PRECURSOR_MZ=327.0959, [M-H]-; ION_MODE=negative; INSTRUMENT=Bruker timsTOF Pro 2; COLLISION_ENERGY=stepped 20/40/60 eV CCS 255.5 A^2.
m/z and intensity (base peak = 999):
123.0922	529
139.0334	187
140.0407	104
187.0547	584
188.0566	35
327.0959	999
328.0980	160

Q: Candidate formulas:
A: C19H18FO2P (+1.0 ppm), C13H20N4O2S2 (+1.2 ppm), C12H16F4N2O4 (-4.4 ppm), C13H17FN4O3S (+8.0 ppm), C9H16N10S2 (+9.4 ppm); 72 CHNOPSFCl formulas within 10 ppm
Q: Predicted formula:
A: C13H20N4O2S2
Q: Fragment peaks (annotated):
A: 187.0547 C7H11N2O2S-, 139.0334 C6H7N2S-, 123.0922 C7H11N2-
Q: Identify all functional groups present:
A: sulfonamide; imidazole; thiazole
Q: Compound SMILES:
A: CCc1nc(NS(=O)(=O)c2cn(CC(C)C)cn2)sc1C
